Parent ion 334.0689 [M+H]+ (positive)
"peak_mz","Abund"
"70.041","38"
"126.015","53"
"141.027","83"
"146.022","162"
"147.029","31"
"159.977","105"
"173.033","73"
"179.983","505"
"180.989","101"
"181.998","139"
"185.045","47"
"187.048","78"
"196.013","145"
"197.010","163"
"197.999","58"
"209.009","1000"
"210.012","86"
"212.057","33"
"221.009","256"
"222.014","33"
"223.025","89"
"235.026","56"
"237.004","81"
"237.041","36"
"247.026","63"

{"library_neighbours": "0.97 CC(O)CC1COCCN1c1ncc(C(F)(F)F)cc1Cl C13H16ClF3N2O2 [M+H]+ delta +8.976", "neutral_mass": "333.0604", "formula": "C12H11ClF3N5O", "fragments": "221.009 C8H5ClF3N2+; 209.009 C7H5ClF3N2+; 179.983 C6H2ClF3N+", "groups": "pyridine, morpholine, trifluoromethyl, aryl chloride", "smiles": "FC(F)(F)c1cnc(N2CCOCC2c2nc[nH]n2)c(Cl)c1", "instrument": "Bruker timsTOF Pro 2", "collision_energy": "60 eV", "ccs": "167.5"}
